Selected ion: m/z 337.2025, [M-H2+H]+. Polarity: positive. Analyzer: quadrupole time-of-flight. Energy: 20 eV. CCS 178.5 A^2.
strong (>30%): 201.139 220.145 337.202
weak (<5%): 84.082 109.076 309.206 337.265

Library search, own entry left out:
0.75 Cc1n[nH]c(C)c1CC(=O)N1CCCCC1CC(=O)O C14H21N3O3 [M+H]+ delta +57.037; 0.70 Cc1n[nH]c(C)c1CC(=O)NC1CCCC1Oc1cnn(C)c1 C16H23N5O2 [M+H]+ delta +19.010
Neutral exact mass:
338.2107
Molecular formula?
C20H26N4O
Elemental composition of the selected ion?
C20H25N4O+
What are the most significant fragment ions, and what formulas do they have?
220.145 C12H18N3O+, 201.139 C13H17N2+, 109.076 C6H9N2+
Inferred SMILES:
Cc1n[nH]c(C)c1CC(=O)N1CCCC1CN1CCc2ccccc21
